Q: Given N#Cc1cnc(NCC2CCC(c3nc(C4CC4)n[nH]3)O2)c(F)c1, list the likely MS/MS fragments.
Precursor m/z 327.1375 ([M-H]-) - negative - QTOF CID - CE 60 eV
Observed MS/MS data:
89.015 54 C5HN2-
103.030 11 C6H3N2-
116.026 32 C6H2N3-
121.065 11
134.073 9 C7H8N3-
136.032 55 C6H3FN3-
141.046 19 C9H5N2-
142.042 12 C8H4N3-
147.081 20
148.088 100 C8H10N3-
168.032 16
235.073 9
Ion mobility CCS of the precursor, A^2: 179.8
